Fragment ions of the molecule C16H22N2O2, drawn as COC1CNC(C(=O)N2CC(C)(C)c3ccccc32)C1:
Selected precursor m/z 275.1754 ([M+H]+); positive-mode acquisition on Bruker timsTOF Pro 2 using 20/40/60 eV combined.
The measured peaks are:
strong (>30%): 68.0501 [C4H6N+] 100.0762 [C5H10NO+]
medium (5-30%): 148.1124 [C10H14N+] 275.1756 [C16H23N2O2+]
weak (<5%): 106.0654 [C7H8N+]
